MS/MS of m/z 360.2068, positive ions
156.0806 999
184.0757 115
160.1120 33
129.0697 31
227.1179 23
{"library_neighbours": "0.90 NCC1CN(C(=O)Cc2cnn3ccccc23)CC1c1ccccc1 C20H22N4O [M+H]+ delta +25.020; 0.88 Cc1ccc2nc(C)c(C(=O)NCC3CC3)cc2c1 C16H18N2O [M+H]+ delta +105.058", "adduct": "[M+H]+", "neutral_mass": "359.1998", "formula": "C23H25N3O", "name": "2-(1-PHENYL-1H-PYRROL-2-YL)-N-[2-(1,2,3,4-TETRAHYDROISOQUINOLIN-2-YL)ETHYL]ACETAMIDE", "smiles": "c1cccc2c1CCN(CCNC(=O)Cc1cccn1-c1ccccc1)C2", "instrument": "Orbitrap ID-X", "collision_energy": "NCE 60"}
